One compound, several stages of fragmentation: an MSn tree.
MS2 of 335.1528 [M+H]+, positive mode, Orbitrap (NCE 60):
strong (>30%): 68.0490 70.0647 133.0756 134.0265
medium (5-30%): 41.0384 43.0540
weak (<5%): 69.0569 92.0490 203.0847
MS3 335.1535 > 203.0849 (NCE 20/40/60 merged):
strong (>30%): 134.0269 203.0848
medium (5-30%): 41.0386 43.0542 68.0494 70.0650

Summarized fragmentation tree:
C16H23N4O2S+ -(C8H8N2)-> C8H15N2O2S+
1. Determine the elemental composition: C16H22N4O2S
2. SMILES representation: Cc1nc2ccccc2n1C1CCN(S(=O)(=O)N2CCCC2)C1
